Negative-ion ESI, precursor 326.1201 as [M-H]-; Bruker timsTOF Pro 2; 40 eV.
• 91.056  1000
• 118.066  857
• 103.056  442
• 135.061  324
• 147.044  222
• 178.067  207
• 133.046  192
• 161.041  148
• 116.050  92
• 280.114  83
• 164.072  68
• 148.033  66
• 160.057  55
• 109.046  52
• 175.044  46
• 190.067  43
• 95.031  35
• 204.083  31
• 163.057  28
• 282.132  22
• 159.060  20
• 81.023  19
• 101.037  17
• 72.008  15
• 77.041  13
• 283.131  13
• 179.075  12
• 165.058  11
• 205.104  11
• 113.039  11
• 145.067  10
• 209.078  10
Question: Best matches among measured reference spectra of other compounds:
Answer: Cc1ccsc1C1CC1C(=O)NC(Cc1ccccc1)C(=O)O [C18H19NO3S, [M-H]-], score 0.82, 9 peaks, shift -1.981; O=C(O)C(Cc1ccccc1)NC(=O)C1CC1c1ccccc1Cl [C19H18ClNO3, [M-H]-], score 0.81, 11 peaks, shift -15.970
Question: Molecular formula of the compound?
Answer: C19H18FNO3
Question: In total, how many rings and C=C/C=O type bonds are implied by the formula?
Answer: 11
Question: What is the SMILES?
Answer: O=C(O)C(Cc1ccccc1)NC(=O)C1CC1c1ccc(F)cc1
